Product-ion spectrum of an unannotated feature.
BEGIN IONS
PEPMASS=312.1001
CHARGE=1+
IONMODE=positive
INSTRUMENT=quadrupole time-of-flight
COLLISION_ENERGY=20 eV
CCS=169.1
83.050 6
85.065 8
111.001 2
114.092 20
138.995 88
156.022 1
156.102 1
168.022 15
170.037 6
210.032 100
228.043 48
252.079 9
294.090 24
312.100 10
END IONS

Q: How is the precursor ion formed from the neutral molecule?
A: [M+H]+
Q: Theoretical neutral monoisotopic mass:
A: 311.0924
Q: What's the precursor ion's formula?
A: C15H19ClNO4+
Q: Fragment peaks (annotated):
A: 294.090 C15H17ClNO3+, 252.079 C13H15ClNO2+, 228.043 C10H11ClNO3+, 210.032 C10H9ClNO2+, 168.022 C8H7ClNO+, 138.995 C7H4ClO+, 114.092 C6H12NO+, 85.065 C5H9O+
Q: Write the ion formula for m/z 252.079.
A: C13H15ClNO2+
Q: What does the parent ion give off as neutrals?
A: H2O (water) to 294.090, C2H4O2 (acetic acid) to 252.079
Q: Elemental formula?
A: C15H18ClNO4
Q: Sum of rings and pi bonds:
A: 7
Q: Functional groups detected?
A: carboxylic acid, amide, benzene ring, aryl chloride
Q: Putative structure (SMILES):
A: O=C(O)CCN(C(=O)c1cccc(Cl)c1)C1CCOCC1
